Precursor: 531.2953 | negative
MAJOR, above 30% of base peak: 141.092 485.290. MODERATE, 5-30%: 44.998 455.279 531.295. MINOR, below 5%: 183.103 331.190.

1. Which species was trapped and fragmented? [M+HCOO]-
2. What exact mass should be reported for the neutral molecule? 486.2981
3. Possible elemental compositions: C29H42O6 (-2.1 ppm), C23H46ClF2N2O2P (+3.6 ppm), C17H42N8O6S (+4.7 ppm); 57 CHNOPSFCl formulas within 5 ppm
4. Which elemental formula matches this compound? C29H42O6
5. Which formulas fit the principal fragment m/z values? 485.290 C29H41O6-, 455.279 C28H39O5-, 141.092 C8H13O2-, 44.998 CHO2-
6. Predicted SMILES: CC12CCC(=O)C=C1CCC1C2C(O)CC2(C)C1CCC2(O)C(=O)COC(=O)CCC1CCCC1
7. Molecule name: Hydrocortisone cypionate
8. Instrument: Orbitrap ID-X
9. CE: NCE 15%
